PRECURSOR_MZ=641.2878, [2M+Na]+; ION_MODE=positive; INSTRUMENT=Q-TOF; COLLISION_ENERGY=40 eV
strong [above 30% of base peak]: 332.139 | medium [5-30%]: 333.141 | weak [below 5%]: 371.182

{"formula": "C15H20FN3O3"}
